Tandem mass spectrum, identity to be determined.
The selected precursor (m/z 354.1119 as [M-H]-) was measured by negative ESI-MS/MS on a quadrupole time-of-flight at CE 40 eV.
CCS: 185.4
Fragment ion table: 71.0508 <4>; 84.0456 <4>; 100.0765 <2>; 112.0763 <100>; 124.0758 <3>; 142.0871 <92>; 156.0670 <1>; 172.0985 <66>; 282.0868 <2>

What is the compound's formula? C17H22ClNO5
Which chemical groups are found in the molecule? carboxylic acid; amide; benzene ring; aryl chloride
Identify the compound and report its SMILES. O=C(O)CCN(C(=O)COCc1ccccc1Cl)C1CCOCC1
